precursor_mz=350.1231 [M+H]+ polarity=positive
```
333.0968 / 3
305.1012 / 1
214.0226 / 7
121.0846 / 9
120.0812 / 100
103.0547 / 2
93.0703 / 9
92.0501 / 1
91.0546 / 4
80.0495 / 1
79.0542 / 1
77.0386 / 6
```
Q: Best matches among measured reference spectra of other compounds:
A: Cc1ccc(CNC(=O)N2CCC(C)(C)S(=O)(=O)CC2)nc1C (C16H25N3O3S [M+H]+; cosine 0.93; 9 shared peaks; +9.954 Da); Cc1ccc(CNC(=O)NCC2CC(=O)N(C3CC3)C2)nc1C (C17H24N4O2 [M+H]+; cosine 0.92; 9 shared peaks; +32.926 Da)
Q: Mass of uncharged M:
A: 349.1150
Q: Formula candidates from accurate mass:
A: C16H14F3N5O (+2.2 ppm), C12H22F3NO5S (-3.6 ppm), C11H21F2NO9 (-7.5 ppm), C12H25F2NO4S2 (-10.0 ppm); 78 CHNOPSFCl formulas within 10 ppm
Q: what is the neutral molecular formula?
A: C16H14F3N5O
Q: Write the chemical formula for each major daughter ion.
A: 214.0226 C8H3F3N3O+; 120.0812 C8H10N+; 77.0386 C6H5+
Q: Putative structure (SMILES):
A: Cc1cnc(CNC(=O)c2cc3nccc(C(F)(F)F)n3n2)c(C)c1
Q: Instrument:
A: Bruker timsTOF Pro 2
Q: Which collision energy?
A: 40 eV
Q: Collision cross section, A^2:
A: 180.1
